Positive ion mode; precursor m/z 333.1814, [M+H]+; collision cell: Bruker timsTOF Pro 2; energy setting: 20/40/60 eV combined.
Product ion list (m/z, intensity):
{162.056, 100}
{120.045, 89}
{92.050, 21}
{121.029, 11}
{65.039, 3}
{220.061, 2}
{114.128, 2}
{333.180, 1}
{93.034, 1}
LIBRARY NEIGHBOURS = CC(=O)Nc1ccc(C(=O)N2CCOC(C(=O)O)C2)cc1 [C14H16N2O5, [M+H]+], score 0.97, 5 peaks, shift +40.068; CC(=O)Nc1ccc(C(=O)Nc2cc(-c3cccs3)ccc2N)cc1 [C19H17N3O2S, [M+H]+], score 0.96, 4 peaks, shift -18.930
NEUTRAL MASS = 332.1736
CANDIDATE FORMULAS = C18H24N2O4 (+1.6 ppm), C19H20N6 (-2.5 ppm), C16H29O5P (-3.4 ppm), C16H21FN6O (-5.9 ppm), C11H21FN8O3 (+6.2 ppm); 34 CHNOPSFCl formulas within 10 ppm
FORMULA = C18H24N2O4
SMILES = C(=O)(COC(=O)c1ccc(NC(C)=O)cc1)N1CCCCC1CC
NAME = 2-(2-ethylpiperidin-1-yl)-2-oxoethyl 4-acetamidobenzoate
